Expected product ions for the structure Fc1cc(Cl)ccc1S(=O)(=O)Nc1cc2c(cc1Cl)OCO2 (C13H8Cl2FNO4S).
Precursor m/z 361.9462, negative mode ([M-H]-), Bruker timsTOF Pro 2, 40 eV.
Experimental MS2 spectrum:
108.986(8) (C6H2Cl-)
123.996(8) (C6H3ClN-)
128.992(100) (C6H3ClF-)
140.999(6)
142.007(27) (C6H5ClNO-)
170.002(5)
186.012(7)
192.954(43) (C6H3ClFO2S-)
214.006(14)
249.982(7)
313.945(6) (C12H6Cl2NO3S-)
333.952(9) (C12H7Cl2FNO3S-)
CCS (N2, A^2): 171.8
